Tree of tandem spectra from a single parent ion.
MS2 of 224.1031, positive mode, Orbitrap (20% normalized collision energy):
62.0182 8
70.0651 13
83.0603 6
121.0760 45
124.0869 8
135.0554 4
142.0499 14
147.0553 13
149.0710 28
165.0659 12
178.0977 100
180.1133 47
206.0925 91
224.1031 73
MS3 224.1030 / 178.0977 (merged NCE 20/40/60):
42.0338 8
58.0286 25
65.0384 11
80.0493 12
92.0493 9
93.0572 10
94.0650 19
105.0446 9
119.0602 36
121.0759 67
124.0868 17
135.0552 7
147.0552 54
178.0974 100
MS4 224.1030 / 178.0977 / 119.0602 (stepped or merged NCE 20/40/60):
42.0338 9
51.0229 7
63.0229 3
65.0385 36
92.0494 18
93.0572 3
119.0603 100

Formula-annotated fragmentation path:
C10H14N3O3+, minus CH2O2 gives C9H12N3O+, minus C2H5NO gives C7H7N2+
adduct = [M+H]+
formula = C10H13N3O3
smiles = CN1C(=O)CC(C(=O)O)C1c1cnn(C)c1
